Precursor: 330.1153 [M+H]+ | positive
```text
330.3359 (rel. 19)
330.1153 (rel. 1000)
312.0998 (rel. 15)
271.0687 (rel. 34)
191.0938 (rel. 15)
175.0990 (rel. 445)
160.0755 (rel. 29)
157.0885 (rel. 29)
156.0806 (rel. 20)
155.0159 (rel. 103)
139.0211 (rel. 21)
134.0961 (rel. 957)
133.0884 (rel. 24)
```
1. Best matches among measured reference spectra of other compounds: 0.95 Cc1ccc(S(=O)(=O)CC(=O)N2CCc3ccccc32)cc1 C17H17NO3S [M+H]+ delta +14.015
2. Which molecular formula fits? C18H19NO3S
3. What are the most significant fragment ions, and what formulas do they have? 175.0990 C11H13NO+, 155.0159 C7H7O2S+, 134.0961 C9H12N+
4. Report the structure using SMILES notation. Cc1ccc(S(=O)(=O)CC(=O)N2c3ccccc3CC2C)cc1
5. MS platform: Orbitrap ID-X
6. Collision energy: NCE 20%
